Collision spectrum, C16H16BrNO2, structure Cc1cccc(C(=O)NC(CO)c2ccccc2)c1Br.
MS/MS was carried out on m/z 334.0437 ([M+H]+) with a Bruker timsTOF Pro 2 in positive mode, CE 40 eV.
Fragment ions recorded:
Mass, Intensity [%], annotation
77.039, 3, C6H5+
79.055, 4, C6H7+
90.047, 5, C7H6+
91.055, 7, C7H7+
92.062, 9, C7H8+
103.055, 29, C8H7+
121.066, 6, C8H9O+
168.965, 40, C7H6Br+
170.981, 10, C7H8Br+
196.960, 100, C8H6BrO+
213.987, 13, C8H9BrNO+
Ion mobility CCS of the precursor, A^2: 166.2
